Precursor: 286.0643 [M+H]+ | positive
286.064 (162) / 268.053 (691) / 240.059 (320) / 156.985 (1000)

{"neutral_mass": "285.0568", "formula": "C13H13ClFNO3", "fragments": "268.053 C13H12ClFNO2+; 240.059 C12H12ClFNO+; 156.985 C7H3ClFO+", "smiles": "O=C(O)C1CCCN(C(=O)c2c(F)cccc2Cl)C1", "instrument": "Orbitrap ID-X", "collision_energy": "NCE 20%"}
